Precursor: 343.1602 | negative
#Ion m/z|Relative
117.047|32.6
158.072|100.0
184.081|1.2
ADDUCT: [M-H]-
FORMULA: C18H24N4OS
NAME: 2-{[(4-aminoquinazolin-2-yl)methyl]sulfanyl}-1-(4-methylpiperidin-1-yl)propan-1-one
SMILES: CC1CCN(C(=O)C(C)SCc2nc(N)c3ccccc3n2)CC1
INSTRUMENT: Bruker timsTOF Pro 2
COLLISION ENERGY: 40 eV
CCS: 179.9
